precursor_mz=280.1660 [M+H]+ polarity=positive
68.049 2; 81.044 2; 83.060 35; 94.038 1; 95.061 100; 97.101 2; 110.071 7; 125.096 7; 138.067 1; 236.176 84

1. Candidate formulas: C14H21N3O3 (+1.5 ppm), C11H22FN3O4 (-2.5 ppm), C13H26ClNO3 (-5.0 ppm), C8H22N7O2P (+5.2 ppm), C14H21F4N (-8.2 ppm); 10 CHNOPSFCl formulas within 10 ppm
2. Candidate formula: C14H21N3O3
3. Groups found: carboxylic acid, amide, pyrazole
4. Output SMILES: Cn1nccc1C(NC(=O)C1CC1C(C)(C)C)C(=O)O
5. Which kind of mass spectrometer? Bruker timsTOF Pro 2
6. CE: 20/40/60 eV combined
7. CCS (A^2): 174.1
